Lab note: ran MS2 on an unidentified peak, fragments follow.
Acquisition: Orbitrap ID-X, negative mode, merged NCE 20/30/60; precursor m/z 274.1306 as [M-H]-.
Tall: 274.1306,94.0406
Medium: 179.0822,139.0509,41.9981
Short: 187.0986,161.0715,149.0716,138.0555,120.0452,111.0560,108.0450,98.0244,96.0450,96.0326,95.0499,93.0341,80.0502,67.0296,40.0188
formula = C13H17N5O2
groups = alcohol
smiles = Cc1noc(C2CC(O)C(CNc3cnccn3)C2)n1
